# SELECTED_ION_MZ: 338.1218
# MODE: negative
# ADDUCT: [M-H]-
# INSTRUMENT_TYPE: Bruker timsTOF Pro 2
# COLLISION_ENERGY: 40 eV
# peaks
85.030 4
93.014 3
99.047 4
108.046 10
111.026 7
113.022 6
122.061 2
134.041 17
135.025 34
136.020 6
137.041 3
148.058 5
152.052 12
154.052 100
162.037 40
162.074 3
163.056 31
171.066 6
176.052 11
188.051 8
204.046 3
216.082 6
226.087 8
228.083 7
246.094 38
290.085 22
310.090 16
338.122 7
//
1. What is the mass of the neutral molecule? 339.1282
2. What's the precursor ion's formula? C17H18F2NO4-
3. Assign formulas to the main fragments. 310.090 C15H14F2NO4-; 290.085 C15H13FNO4-; 246.094 C14H13FNO2-; 176.052 C10H7FNO-; 134.041 C8H5FN-
4. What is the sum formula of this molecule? C17H19F2NO4
5. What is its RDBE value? 8
6. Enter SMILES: CC1CC(C(=O)NC2(c3ccc(F)cc3F)CCC2)OC1C(=O)O
